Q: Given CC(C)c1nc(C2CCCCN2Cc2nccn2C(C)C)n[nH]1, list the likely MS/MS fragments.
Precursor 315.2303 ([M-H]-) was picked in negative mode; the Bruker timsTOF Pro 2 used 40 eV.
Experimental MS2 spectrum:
high, 30-100%: 193.146 [C10H17N4-] / 315.232 [C17H27N6-] | mid, 5-30%: 136.088 [C7H10N3-] / 191.130 [C10H15N4-] / 205.145 [C11H17N4-] | low, 0-5%: 162.104 [C9H12N3-]
Collision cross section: 178.1
